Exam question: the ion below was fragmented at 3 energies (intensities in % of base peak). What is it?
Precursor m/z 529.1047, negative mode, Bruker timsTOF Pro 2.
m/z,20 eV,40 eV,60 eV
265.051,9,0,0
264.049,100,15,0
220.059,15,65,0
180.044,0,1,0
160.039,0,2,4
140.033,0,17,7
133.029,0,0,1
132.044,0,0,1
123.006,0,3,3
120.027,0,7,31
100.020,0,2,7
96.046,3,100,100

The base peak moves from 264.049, C10H9F3NO4-, at the lowest energy to 96.046, C5H6NO-, at the highest.
adduct: [2M-H]-
fragments: 264.049 C10H9F3NO4-, 220.059 C9H9F3NO2-, 140.033 C4H5F3NO-, 120.027 C4H4F2NO-, 96.046 C5H6NO-
formula: C10H10F3NO4
smiles: O=C(CCC(F)(F)F)NCc1ccc(C(=O)O)o1
name: 5-[(4,4,4-trifluorobutanamido)methyl]furan-2-carboxylic acid
